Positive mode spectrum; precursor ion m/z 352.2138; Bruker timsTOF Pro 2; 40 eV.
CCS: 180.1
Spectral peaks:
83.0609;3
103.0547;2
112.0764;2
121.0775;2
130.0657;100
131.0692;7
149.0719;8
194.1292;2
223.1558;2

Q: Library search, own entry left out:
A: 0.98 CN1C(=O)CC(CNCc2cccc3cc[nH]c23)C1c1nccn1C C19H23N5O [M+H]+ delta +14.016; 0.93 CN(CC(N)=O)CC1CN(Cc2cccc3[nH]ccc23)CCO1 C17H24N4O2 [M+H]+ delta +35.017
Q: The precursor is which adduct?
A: [M+H]+
Q: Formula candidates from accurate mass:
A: C12H27ClFN9 (+0.9 ppm), C20H25N5O (+1.7 ppm), C16H30FNO6 (+2.3 ppm), C14H30ClN5O3 (+8.0 ppm); 24 CHNOPSFCl formulas within 10 ppm
Q: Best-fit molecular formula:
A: C20H25N5O
Q: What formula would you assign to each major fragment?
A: 149.0719 C8H9N2O+, 130.0657 C9H8N+
Q: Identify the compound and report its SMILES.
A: c1c[nH]c2cccc(CNCC3CC(=O)N(CC)C3c3nccn3C)c12
Q: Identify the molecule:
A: (4S,5R)-1-ethyl-4-({[(1H-indol-4-yl)methyl]amino}methyl)-5-(1-methyl-1H-imidazol-2-yl)pyrrolidin-2-one
